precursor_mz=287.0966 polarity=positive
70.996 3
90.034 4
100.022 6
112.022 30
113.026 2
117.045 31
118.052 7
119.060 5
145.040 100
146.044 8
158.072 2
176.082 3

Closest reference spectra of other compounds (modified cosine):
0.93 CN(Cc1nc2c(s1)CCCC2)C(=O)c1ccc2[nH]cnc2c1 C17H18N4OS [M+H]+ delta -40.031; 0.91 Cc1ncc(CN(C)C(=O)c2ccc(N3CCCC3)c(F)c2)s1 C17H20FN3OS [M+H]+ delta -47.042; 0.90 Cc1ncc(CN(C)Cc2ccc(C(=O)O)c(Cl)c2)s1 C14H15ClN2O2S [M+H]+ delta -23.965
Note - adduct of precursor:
[M+H]+
Which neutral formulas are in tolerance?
C14H14N4OS (+1.7 ppm), C9H18O10 (-2.4 ppm), C10H20ClFN2O2S (-8.7 ppm), C14H11FN4O2 (+9.5 ppm); 38 CHNOPSFCl formulas within 10 ppm
Molecular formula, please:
C14H14N4OS
Which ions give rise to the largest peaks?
176.082 C9H10N3O+; 145.040 C8H5N2O+; 119.060 C7H7N2+; 117.045 C7H5N2+; 112.022 C5H6NS+; 100.022 C4H6NS+
Structure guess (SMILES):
Cc1ncc(CN(C)C(=O)c2ccc3[nH]cnc3c2)s1
MS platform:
Bruker timsTOF Pro 2
Collision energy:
40 eV
Collision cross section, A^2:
172.1
